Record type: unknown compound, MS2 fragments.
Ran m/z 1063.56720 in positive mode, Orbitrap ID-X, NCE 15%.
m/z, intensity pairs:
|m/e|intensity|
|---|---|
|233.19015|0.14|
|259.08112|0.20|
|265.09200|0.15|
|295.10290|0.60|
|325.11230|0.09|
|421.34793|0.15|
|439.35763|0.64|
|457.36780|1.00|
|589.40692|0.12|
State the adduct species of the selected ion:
[M+H]+
What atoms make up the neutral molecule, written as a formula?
C52H86O22
Q: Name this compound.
desglucoanagalloside B
In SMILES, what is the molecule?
CC1(C)CCC23COC4(CCC5C6(C)CCC(OC7OCC(OC8OC(CO)C(O)C(O)C8OC8OCC(O)C(O)C8O)C(O)C7OC7OC(CO)C(O)C(O)C7O)C(C)(CO)C6CCC5(C)C4(C)CC2O)C3C1
